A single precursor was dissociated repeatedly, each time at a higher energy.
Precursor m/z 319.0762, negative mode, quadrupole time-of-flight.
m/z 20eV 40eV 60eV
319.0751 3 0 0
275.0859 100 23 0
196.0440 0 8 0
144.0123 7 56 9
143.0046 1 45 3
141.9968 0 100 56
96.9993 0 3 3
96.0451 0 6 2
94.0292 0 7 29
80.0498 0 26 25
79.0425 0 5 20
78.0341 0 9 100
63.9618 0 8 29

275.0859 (C14H15N2O2S-) is most intense at low collision energy but is overtaken by 78.0341 (C5H4N-) at high collision energy.
Q: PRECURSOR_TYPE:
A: [M-H]-
Q: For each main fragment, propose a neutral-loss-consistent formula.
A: 275.0859 C14H15N2O2S-; 144.0123 C5H6NO2S-; 143.0046 C5H5NO2S-; 141.9968 C5H4NO2S-; 94.0292 C5H4NO-; 80.0498 C5H6N-; 79.0425 C5H5N-; 78.0341 C5H4N-
Q: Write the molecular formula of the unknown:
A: C15H16N2O4S
Q: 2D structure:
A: Cn1cc(S(=O)(=O)N2CCc3ccccc3C2)cc1C(=O)O
Q: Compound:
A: 1-methyl-4-(1,2,3,4-tetrahydroisoquinoline-2-sulfonyl)-1H-pyrrole-2-carboxylic acid
